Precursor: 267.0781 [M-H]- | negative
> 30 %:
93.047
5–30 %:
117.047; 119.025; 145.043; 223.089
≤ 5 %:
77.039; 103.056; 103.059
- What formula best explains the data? C15H12N2O3
- Best-matching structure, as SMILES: O=C1OC(C(=O)Nc2cccnc2)Cc2ccccc21
- MS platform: Bruker timsTOF Pro 2
- CE: 40 eV
- Collision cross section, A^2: 159.7
